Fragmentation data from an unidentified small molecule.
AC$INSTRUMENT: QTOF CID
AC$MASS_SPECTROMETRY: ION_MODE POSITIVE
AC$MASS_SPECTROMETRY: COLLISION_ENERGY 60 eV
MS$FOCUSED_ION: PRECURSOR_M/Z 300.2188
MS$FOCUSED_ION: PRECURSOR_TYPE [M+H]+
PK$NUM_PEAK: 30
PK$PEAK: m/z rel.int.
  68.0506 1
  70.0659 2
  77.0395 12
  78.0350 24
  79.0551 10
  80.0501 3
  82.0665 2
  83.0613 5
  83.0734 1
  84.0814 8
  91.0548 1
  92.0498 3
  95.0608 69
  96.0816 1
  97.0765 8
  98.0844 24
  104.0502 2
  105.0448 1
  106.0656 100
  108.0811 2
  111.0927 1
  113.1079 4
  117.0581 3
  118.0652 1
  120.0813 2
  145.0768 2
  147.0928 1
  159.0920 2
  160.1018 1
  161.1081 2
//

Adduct [M+H]+ -> M = 300.2188 - 1.0073 = 299.2115 Da
At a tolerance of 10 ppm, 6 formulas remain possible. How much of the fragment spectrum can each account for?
C17H25N5 +1.8 ppm, 100%
C14H26FN5O -2.1 ppm, 96%
C16H30ClN3 -4.4 ppm, 48%
C14H29N5S -9.5 ppm, 95%
Formula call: C17H25N5 | +1.8 ppm | RDBE 8
How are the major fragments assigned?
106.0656 C7H8N+, loss of C10H18N4
98.0844 C5H10N2+, loss of C12H16N3
97.0765 C5H9N2+, loss of C12H17N3
95.0608 C5H7N2+, loss of C12H19N3
79.0551 C6H7+, loss of C11H19N5
78.0350 C5H4N+, loss of C12H22N4
77.0395 C6H5+, loss of C11H21N5
Interpreted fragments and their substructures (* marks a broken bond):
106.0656 *C(C)c1cccnc1
98.0844 *N1CCN(*)C(C)C1
97.0765 *Cc1nccn1C
95.0608 *Cc1nccn1C
Everything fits CC1CN(C(C)c2cccnc2)CCN1Cc1nccn1C, a C17H25N5 molecule.
